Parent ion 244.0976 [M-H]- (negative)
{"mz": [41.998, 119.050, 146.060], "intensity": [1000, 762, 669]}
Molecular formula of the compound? C14H15NO3
Identify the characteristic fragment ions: 41.998 = cyanate
Structure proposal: O=C(O)c1cccc(C(=O)NC2CC=CCC2)c1
MS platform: Orbitrap ID-X
CE: NCE 60
